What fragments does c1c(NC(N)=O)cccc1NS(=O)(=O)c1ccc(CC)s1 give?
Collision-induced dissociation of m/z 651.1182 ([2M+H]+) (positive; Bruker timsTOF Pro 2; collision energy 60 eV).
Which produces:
77.0395:22 99.0273:67 107.0609:35 108.0686:31 111.0268:268 113.0419:47 127.0218:112 133.0398:115 150.0673:54 174.9887:999 197.0724:24 245.0747:267
Collision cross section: 241.8
